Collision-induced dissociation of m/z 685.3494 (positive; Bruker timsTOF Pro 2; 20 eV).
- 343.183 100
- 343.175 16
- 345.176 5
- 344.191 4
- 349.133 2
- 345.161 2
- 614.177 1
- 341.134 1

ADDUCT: [2M+H]+
FORMULA: C15H26N4O3S
